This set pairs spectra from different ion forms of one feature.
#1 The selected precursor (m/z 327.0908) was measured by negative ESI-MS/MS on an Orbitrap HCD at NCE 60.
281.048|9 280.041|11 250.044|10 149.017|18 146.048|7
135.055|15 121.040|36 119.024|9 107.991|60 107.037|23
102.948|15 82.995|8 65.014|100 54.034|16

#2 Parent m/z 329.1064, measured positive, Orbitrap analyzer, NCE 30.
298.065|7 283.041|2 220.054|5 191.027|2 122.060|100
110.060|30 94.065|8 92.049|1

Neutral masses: 328.0981 from 327.0908 as [M-H]-, 328.0991 from 329.1064 as [M+H]+.
Formula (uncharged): C16H16N4O2S
Which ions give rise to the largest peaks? from the [M+H]+ precursor, 298.065 C15H12N3O2S+; 220.054 C10H10N3OS+; 122.060 C7H8NO+; 110.060 C6H8NO+; 94.065 C6H8N+
Output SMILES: COc1ncccc1CN(C)C(=O)c1cc(-c2cccs2)[nH]n1
Title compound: N-[(2-METHOXYPYRIDIN-3-YL)METHYL]-N-METHYL-3-(THIOPHEN-2-YL)-1H-PYRAZOLE-5-CARBOXAMIDE
